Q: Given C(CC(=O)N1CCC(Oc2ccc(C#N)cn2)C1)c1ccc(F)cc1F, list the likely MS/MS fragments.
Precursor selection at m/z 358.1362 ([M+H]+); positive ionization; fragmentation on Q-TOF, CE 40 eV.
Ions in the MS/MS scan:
70.0657 <100> = C4H8N+
103.0294 <9> = C6H3N2+
111.0685 <13> = C6H9NO+
121.0410 <38>
127.0358 <60> = C7H5F2+
141.0516 <69> = C8H7F2+
173.0712 <6> = C10H9N2O+
238.1044 <29> = C13H14F2NO+
CCS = 186.3
